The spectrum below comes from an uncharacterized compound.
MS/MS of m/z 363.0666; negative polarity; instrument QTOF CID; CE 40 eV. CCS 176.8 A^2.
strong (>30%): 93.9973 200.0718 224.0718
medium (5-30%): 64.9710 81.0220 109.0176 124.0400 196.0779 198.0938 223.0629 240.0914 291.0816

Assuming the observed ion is [M-H]-, M is 363.0666 + 1.0073 = 364.0739 Da.
Of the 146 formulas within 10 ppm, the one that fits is C16H16N2O6S (+2.7 ppm, RDBE 10).
Fragment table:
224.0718 C14H10NO2-, loss of C2H5NO4S
200.0718 C12H10NO2-, loss of C4H5NO4S
198.0938 C13H12NO-, loss of C3H3NO5S
196.0779 C13H10NO-, loss of C3H5NO5S
124.0400 C6H6NO2-, loss of C10H9NO4S
93.9973 CH4NO2S-, loss of C15H11NO4
81.0220 C4H3NO-, loss of C12H12NO5S
Explained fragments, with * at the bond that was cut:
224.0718 *c1ccc(C(=O)N2Cc3ccccc3CC2*)o1
93.9973 *S(=O)(=O)NC
Formula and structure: C16H16N2O6S; CNS(=O)(=O)c1ccc(C(=O)N2Cc3ccccc3CC2C(=O)O)o1
